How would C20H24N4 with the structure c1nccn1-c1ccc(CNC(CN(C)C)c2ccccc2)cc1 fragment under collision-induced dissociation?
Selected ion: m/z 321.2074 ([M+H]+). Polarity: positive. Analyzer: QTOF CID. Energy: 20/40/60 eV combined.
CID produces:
strong (>30%): 148.1129 133.0893
medium (5-30%): 321.2079 158.0845 157.0768 132.0807 130.0656 105.0702 91.0545
weak (<5%): 104.0625 103.0552 77.0382
